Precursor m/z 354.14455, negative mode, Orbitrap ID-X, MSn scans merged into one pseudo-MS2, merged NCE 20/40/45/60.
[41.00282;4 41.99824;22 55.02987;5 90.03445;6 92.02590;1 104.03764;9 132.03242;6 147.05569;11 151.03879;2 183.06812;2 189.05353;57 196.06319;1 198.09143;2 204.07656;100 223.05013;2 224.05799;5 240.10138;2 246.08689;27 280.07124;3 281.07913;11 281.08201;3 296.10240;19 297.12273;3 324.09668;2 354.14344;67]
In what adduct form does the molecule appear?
[M-H]-
Best-fit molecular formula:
C19H21N3O4
What's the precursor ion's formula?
C19H20N3O4-
In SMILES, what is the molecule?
COc1ccc(C2=C(C(C)=O)C(C)Nc3c2c(=O)n(C)c(=O)n3C)cc1
